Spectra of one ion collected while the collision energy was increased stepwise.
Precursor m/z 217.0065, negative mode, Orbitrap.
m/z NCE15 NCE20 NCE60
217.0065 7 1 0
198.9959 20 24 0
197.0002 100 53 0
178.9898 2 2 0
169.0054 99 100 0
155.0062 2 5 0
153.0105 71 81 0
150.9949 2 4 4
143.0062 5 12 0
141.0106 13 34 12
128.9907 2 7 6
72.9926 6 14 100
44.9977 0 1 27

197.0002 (C9H6ClO3-) is most intense at low collision energy but is overtaken by 72.9926 (C2HO3-) at high collision energy.
- What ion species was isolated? [M-H]-
- Write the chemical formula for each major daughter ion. 197.0002 C9H6ClO3-, 169.0054 C8H6ClO2-, 153.0105 C8H6ClO-, 72.9926 C2HO3-, 44.9977 CHO2-
- Neutral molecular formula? C9H8ClFO3
- Canonical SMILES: O=C(O)C(O)Cc1c(F)cccc1Cl
